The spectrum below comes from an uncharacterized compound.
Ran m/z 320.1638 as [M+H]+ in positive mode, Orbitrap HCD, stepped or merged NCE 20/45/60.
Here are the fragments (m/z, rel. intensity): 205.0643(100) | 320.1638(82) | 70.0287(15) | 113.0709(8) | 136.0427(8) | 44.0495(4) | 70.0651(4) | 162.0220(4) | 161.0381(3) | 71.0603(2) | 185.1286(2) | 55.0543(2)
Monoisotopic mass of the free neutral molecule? 319.1566. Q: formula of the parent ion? C13H26N3O4S+. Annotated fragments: 205.0643 C7H13N2O3S+, 136.0427 C4H10NO2S+, 113.0709 C5H9N2O+, 70.0287 C3H4NO+, 44.0495 C2H6N+. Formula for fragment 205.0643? C7H13N2O3S+. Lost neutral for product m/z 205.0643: C6H13NO. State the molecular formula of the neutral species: C13H25N3O4S. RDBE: 3. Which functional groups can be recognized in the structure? tertiary amine, urea, morpholine. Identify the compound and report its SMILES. CC1(C)COCCN1CCNC(=O)N1CCS(=O)(=O)CC1.
